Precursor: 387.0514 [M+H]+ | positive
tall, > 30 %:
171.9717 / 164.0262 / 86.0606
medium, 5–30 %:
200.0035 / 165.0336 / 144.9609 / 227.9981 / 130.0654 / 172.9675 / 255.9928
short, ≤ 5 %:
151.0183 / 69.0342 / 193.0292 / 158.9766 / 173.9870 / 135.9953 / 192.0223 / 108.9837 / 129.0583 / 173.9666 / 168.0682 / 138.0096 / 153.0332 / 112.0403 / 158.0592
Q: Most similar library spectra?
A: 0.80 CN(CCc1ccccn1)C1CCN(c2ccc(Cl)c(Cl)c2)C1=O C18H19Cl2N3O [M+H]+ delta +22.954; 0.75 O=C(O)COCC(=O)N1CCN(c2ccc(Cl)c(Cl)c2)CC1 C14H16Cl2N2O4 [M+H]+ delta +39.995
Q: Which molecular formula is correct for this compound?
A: C16H16Cl2N2O5
Q: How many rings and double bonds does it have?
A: 9
Q: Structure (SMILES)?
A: O=C(O)C1CN(C(=O)C2CCN(c3cc(Cl)ccc3Cl)C2=O)CCO1
Q: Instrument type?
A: Bruker timsTOF Pro 2
Q: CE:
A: 60 eV
Q: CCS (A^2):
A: 185.2
